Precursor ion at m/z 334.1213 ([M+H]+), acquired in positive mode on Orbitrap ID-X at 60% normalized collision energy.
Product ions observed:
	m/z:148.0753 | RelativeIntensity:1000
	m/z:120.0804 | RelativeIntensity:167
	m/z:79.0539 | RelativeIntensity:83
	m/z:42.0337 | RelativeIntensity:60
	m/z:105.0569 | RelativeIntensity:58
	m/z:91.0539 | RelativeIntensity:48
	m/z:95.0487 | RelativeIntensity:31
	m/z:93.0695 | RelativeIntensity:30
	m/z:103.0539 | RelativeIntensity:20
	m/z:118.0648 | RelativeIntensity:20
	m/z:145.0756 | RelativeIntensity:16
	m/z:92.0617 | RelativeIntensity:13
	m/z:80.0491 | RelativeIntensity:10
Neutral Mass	333.1147
Precursor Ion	C16H20N3O3S+
Fragments	148.0753 C9H10NO+; 120.0804 C8H10N+; 105.0569 C7H7N+; 91.0539 C7H7+; 79.0539 C6H7+; 42.0337 C2H4N+
Formula	C16H19N3O3S
Rdbe	9
Groups	ester; amide; aniline nitrogen; benzene ring; thiazole
Smiles	CCOC(=O)c1sc(NC(=O)c2ccc(N(C)C)cc2)nc1C
